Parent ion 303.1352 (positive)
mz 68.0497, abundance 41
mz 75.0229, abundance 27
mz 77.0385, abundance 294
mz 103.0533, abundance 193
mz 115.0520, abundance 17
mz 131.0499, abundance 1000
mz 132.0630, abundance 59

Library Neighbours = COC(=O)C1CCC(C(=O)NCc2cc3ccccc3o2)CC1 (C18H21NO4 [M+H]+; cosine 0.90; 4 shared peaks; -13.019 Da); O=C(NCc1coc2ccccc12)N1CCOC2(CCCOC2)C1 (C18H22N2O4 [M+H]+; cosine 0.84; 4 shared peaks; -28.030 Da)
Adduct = [M+H]+
Neutral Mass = 302.1267
Formula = C16H18N2O4
Diagnostic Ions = 77.0385 = phenyl
Rdbe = 9
Smiles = CN(Cc1cc2ccccc2o1)C(=O)C1CCC(C(=O)O)N1
Instrument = Bruker timsTOF Pro 2
Collision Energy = 60 eV
Ccs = 170.2
